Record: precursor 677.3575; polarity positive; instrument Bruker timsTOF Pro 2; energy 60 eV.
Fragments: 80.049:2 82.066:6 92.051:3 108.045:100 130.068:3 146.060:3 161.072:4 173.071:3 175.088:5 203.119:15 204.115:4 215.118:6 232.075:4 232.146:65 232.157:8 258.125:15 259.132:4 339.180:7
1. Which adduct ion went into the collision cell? [2M+H]+
2. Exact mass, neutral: 338.1743
3. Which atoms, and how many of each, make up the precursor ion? C38H45N8O4+
4. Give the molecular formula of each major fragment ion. 258.125 C14H16N3O2+; 232.146 C13H18N3O+; 108.045 C6H6NO+
5. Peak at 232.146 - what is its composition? C13H18N3O+
6. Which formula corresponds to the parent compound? C19H22N4O2
7. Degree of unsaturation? 11
8. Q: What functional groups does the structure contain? amide, lactam, pyridine
9. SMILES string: C(=O)(NCC1CC(=O)N(C2CC2)C1c1cccnc1)c1[nH]ccc1C
